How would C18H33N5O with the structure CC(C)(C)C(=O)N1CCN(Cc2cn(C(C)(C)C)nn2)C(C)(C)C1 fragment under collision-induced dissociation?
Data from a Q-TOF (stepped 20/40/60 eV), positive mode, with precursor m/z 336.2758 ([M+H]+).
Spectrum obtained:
# ProductMz	Relative	assignment
94.0659	3	C6H8N+
95.0731	3	C6H9N+
97.0764	3
98.0972	4	C6H12N+
110.0968	5	C7H12N+
125.0823	5	C5H9N4+
126.0917	8	C7H12NO+
128.1075	19	C7H14NO+
182.1544	82	C11H20NO+
199.1800	4	C11H23N2O+
209.1398	6
209.1766	4	C11H21N4+
211.1805	4	C12H23N2O+
265.2024	8	C14H25N4O+
280.2136	6	C14H26N5O+
336.2762	100	C18H34N5O+
